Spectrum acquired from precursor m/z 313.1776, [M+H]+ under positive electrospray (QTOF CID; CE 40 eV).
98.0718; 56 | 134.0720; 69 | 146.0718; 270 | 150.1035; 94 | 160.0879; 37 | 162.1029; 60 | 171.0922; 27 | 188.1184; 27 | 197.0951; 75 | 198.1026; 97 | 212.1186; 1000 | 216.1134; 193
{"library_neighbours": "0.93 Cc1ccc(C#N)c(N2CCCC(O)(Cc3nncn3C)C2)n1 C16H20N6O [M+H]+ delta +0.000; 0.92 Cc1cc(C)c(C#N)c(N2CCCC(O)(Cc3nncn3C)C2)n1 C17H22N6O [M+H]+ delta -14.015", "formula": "C16H20N6O", "smiles": "c1(N2CCCC(O)(Cc3nncn3C)C2)nccc(C)c1C#N"}
